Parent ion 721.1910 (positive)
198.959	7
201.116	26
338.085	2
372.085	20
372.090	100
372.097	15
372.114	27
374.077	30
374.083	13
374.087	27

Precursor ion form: [2M+Na]+
What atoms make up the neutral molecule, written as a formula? C17H20ClN3OS
Which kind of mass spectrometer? Bruker timsTOF Pro 2
Energy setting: 60 eV
Collision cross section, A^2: 265.0
